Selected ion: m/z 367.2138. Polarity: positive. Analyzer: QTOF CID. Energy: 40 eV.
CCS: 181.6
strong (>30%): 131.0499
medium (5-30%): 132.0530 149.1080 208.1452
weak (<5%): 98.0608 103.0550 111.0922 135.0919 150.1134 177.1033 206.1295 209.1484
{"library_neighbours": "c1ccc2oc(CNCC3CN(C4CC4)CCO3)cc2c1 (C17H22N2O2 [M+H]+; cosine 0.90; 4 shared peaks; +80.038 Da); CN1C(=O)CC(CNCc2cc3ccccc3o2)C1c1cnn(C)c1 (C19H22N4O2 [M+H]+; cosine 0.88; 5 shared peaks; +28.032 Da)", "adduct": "[M+H]+", "formula": "C21H26N4O2", "groups": "lactam; secondary amine; benzene ring; furan; pyrazole", "smiles": "Cc1nn(C)c(C)c1C1C(CNCc2cc3ccccc3o2)CC(=O)N1C"}
